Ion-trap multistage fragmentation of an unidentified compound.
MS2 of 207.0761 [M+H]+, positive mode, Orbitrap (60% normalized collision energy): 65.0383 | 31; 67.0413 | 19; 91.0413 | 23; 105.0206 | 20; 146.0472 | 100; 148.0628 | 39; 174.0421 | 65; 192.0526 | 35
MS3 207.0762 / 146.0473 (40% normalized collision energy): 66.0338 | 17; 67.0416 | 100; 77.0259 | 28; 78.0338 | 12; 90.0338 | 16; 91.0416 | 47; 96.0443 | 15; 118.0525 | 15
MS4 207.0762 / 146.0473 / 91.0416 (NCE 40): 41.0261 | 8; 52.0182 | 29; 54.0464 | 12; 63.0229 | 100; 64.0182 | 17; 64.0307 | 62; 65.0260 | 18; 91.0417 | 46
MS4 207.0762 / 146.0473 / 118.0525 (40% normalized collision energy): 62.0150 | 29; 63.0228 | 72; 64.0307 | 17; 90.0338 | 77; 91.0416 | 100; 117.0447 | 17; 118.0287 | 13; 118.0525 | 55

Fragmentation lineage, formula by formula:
C10H11N2O3+, minus C2H5O2 gives C8H6N2O+, minus C2HNO gives C6H5N+
C10H11N2O3+, minus C2H5O2 gives C8H6N2O+, minus CO gives C7H6N2+
formula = C10H10N2O3
smiles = CN(C)c1nc2cccc(C(=O)O)c2o1
name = 2-(Dimethylamino)-1,3-benzoxazole-7-carboxylic acid
